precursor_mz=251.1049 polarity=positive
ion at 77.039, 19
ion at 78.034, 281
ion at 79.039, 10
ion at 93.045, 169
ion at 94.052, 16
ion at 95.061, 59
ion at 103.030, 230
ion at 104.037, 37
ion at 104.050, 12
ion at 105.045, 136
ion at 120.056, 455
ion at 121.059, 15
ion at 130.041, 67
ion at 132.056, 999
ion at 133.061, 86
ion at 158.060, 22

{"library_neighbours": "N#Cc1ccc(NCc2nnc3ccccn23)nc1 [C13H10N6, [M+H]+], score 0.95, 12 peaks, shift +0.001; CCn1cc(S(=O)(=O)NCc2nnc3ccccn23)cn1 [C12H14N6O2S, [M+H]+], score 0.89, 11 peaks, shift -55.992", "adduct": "[M+H]+", "candidate_formulas": "C12H14F4O (-1.8 ppm), C10H19O5P (+2.5 ppm), C15H13F3 (+2.8 ppm), C13H10N6 (+3.7 ppm); 19 CHNOPSFCl formulas within 10 ppm", "formula": "C13H10N6", "fragments": "132.056 C7H6N3+; 130.041 C7H4N3+; 120.056 C6H6N3+; 105.045 C6H5N2+; 103.030 C6H3N2+; 95.061 C5H7N2+; 93.045 C5H5N2+; 78.034 C5H4N+", "groups": "nitrile; pyridine", "smiles": "N#Cc1cccnc1NCc1nnc2ccccn12", "instrument": "Bruker timsTOF Pro 2", "collision_energy": "40 eV"}
